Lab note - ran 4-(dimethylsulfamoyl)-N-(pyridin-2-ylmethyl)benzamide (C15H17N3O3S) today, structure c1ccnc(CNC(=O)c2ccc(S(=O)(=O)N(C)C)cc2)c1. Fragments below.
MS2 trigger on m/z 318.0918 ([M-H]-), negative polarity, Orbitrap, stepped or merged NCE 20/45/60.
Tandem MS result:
{"mz": [63.9618, 64.9696, 108.0117, 133.0399, 139.9928, 141.0006, 184.0425, 318.0914], "RelativeIntensity": [17, 10, 43, 21, 28, 52, 3, 100], "assignment": ["O2S-", "HO2S-", "C2H6NO2S-", "C7H5N2O-", "", "C6H5O2S-", "C8H10NO2S-", "C15H16N3O3S-"]}
